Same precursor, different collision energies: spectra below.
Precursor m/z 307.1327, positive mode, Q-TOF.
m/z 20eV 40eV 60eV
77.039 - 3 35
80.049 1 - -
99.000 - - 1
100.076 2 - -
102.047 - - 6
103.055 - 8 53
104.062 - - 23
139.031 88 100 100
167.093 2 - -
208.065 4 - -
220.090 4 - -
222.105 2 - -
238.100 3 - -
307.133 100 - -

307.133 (C15H20ClN4O+) rules the low-energy spectrum, and 139.031 (C8H8Cl+) rules the high-energy one.
- Determine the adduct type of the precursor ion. [M+H]+
- Fragmentation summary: 139.031 C8H8Cl+, 104.062 C8H8+, 103.055 C8H7+, 77.039 C6H5+
- Elemental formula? C15H19ClN4O
- Proposed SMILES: Cc1cc(CN2CCC(O)(Cn3ccnn3)C2)ccc1Cl
